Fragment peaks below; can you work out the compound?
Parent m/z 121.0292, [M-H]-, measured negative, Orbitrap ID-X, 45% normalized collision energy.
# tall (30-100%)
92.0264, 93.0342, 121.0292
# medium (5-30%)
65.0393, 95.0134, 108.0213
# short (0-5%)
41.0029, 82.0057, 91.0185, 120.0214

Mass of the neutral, [M-H]- basis: 121.0292 + 1.0073 = 122.0365 Da
Filtering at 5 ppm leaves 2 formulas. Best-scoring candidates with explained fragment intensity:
C7H6O2 -2.5 ppm, 100%
C2H7ClN4 +4.5 ppm, 0%
C7H6O2 accounts for m/z 93.0342 as C6H5O-, something the runner-up C2H7ClN4 cannot do.
Going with C7H6O2 here - most fragments fit it, -2.5 ppm off, RDBE 5.
Breaking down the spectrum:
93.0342 C6H5O-, loss of carbon monoxide (CO)
92.0264 C6H4O-, loss of CHO
91.0185 C6H3O-, loss of formaldehyde (CH2O)
65.0393 C5H5-, loss of C2O2
Q: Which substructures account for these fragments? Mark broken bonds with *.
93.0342 *c1cccc(O)c1
92.0264 *c1cccc(O)c1
91.0185 *c1cccc(O)c1
The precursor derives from 3-hydroxybenzaldehyde (C7H6O2), SMILES O=Cc1cccc(O)c1.
Class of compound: Organic oxygen compounds > Organooxygen compounds > Carbonyl compounds
